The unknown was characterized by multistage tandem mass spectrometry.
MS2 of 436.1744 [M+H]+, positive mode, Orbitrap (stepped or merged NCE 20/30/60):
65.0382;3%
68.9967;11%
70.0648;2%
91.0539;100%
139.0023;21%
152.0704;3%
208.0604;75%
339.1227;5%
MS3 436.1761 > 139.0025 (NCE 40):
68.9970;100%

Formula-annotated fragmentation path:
C25H26NO6+ -(C19H23NO2)-> C6H3O4+
Q: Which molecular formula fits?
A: C25H25NO6
Q: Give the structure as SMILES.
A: COc1ccc(C2CCCN2C(=O)c2cc(=O)c(OCc3ccccc3)co2)c(OC)c1
